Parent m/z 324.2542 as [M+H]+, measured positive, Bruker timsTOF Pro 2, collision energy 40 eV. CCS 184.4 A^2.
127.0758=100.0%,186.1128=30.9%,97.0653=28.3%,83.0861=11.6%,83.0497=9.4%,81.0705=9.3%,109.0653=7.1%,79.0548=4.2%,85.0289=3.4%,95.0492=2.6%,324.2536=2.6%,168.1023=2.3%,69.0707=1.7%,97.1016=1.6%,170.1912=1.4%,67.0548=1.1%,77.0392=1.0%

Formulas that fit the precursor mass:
C12H33N7OS (+0.6 ppm), C19H33NO3 (+2.7 ppm), C13H34N5O2P (+5.9 ppm), C12H30FN7O2 (+7.5 ppm); 9 CHNOPSFCl formulas within 10 ppm
State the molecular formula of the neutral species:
C19H33NO3
Fragmentation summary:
186.1128 C9H16NO3+; 127.0758 C7H11O2+; 97.0653 C6H9O+
DBE:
4
Structure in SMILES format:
CN(C(=O)C1OCC2COCCC21)C1CCC(C(C)(C)C)CC1
